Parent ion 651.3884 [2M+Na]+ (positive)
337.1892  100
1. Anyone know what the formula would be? C19H26N2O2
2. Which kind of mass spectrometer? Bruker timsTOF Pro 2
3. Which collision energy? 20 eV
4. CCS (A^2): 268.4
